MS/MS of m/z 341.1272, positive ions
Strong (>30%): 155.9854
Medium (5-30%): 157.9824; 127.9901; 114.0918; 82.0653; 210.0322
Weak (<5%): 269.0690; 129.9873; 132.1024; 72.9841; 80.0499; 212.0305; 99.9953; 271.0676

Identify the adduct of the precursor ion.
[M+H]+
Possible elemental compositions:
C16H27Cl2FS (+1.4 ppm), C16H21ClN2O4 (+2.8 ppm), C16H22Cl2N4 (-6.6 ppm); 73 CHNOPSFCl formulas within 10 ppm
Which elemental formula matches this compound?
C16H21ClN2O4
Precursor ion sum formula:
C16H22ClN2O4+
What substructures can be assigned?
amide; alcohol; methoxy; pyridine; pyrrolidine; aryl chloride
Connectivity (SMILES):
COC1CC(CO)N(C(=O)c2cnc(OCC3CC3)c(Cl)c2)C1
MS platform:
Bruker timsTOF Pro 2
Energy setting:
40 eV
Collision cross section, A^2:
185.8
